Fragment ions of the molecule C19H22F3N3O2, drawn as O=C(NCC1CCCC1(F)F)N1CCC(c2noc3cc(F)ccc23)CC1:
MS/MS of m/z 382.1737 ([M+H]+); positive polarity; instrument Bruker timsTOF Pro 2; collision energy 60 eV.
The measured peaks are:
strong (>30%): 94.065 95.073 138.036 149.040 150.036 156.081 159.061 175.056 176.065 188.051 204.083
medium (5-30%): 202.067
Ion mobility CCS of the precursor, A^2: 181.5
